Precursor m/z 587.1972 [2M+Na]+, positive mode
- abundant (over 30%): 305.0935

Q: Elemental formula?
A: C13H18N2O3S
Q: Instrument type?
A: Bruker timsTOF Pro 2
Q: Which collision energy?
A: 20 eV
Q: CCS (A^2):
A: 224.0
